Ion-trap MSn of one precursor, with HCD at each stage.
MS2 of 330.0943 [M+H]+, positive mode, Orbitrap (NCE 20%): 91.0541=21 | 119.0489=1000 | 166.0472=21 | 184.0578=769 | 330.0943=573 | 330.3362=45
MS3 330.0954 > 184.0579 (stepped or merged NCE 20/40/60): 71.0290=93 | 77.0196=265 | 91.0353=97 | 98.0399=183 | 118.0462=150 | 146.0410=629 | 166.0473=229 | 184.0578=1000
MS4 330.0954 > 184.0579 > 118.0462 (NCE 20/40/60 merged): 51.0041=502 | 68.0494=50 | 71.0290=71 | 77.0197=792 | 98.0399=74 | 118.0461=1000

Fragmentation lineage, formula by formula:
C15H15F3NO4+ -(C9H6O2)-> C6H9F3NO2+ -(CH3FO2)-> C5H6F2N+
Which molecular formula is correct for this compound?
C15H14F3NO4
Q: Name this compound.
1-(2,3-dihydro-1-benzofuran-3-carbonyl)-3-(trifluoromethyl)pyrrolidine-3-carboxylic acid
Structure, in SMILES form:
O=C(C1COc2ccccc21)N1CCC(C(=O)O)(C(F)(F)F)C1
